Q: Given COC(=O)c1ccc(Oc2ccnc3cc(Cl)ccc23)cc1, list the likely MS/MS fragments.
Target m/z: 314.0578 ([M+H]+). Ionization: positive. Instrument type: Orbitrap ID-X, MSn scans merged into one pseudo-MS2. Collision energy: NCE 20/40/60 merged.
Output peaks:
314.058:100 255.044:3 254.037:23 219.068:7 191.073:5 190.065:6 180.021:44 163.054:6 163.018:9 139.006:3 128.049:4 117.057:10
